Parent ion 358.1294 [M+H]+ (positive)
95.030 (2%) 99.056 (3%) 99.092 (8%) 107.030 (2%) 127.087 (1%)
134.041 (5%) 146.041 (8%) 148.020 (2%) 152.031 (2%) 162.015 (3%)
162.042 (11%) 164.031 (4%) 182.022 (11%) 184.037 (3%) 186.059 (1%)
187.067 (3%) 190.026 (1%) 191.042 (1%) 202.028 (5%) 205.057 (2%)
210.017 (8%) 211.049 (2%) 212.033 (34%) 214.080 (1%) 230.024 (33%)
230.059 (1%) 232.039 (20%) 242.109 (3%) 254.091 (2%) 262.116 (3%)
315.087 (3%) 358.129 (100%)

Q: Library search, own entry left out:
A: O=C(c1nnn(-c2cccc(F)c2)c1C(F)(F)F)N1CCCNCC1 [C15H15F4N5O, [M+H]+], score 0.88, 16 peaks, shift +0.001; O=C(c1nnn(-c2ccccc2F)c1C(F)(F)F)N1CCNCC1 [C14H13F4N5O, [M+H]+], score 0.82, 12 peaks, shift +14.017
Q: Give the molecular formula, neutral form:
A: C15H15F4N5O
Q: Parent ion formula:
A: C15H16F4N5O+
Q: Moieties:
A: amide; secondary amine; benzene ring; trifluoromethyl; aryl fluoride
Q: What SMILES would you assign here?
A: O=C(c1nnn(-c2ccccc2F)c1C(F)(F)F)N1CCCNCC1
Q: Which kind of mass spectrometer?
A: Bruker timsTOF Pro 2
Q: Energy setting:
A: stepped 20/40/60 eV
Q: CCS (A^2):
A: 177.6
